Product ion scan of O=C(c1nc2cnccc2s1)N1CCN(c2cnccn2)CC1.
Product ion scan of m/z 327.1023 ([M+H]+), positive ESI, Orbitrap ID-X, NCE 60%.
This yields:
MODERATE (5-30%)	191.0927 [C9H11N4O+] / 135.0011 [C6H3N2S+] / 120.0556 [C6H6N3+] / 166.0976
INTENSE (>30%)	149.0821 [C7H9N4+] / 148.0869 [C8H10N3+] / 122.0712 [C6H8N3+] / 137.0168 [C6H5N2S+] / 181.0067 / 70.0287 [C3H4NO+] / 95.0603 [C5H7N2+] / 97.0396
